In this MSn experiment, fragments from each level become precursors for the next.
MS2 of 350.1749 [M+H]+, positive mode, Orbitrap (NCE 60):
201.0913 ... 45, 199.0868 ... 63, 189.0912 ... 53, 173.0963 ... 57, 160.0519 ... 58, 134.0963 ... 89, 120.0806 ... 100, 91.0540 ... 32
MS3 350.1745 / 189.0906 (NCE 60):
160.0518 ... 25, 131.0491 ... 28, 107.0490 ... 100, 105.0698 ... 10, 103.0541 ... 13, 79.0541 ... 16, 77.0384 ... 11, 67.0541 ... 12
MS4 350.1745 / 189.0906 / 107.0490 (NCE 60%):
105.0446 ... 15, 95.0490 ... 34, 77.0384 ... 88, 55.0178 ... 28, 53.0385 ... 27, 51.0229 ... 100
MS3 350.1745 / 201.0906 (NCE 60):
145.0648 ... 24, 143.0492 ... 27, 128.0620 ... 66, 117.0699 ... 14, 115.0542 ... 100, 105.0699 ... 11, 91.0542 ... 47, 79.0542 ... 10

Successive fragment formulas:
C22H24NO3+, minus C10H11NO gives C12H13O2+
C22H24NO3+, minus C9H11NO gives C13H13O2+
1. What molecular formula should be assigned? C22H23NO3
2. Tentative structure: c1cc2oc3c(c2cc1OCC(=O)Nc1cc(C)ccc1C)CCCC3
